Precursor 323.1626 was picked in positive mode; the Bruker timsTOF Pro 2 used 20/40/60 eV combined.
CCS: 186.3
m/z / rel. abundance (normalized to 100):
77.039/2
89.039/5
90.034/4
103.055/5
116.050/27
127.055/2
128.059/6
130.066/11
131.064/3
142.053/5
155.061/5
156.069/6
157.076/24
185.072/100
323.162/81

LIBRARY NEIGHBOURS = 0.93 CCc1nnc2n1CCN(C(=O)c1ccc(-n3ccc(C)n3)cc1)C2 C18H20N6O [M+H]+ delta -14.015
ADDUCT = [M+H]+
FORMULA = C17H18N6O
FRAGMENTS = 185.072 C11H9N2O+, 157.076 C10H9N2+, 156.069 C10H8N2+, 130.066 C9H8N+, 116.050 C8H6N+
SMILES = Cc1ccnn1-c1ccc(C(=O)N2CCn3c(C)nnc3C2)cc1
